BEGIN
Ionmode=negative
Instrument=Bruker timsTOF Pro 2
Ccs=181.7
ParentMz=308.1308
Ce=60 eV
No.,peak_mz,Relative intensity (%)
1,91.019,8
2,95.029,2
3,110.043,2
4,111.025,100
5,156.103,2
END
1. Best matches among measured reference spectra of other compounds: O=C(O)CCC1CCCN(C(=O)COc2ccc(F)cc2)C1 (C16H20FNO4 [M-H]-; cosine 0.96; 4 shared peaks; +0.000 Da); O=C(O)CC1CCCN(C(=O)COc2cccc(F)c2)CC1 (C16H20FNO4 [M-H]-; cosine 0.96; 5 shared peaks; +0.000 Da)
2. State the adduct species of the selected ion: [M-H]-
3. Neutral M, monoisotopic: 309.1376
4. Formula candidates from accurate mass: C16H20FNO4 (+1.4 ppm), C13H21F2NO5 (-2.3 ppm), C11H21ClFN5O2 (+4.2 ppm), C14H25F2NS2 (-5.1 ppm); 30 CHNOPSFCl formulas within 10 ppm
5. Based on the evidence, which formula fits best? C16H20FNO4
6. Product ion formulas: 111.025 C6H4FO-; 91.019 C6H3O-
7. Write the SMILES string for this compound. O=C(O)CC1CCCN(C(=O)COc2ccccc2F)CC1
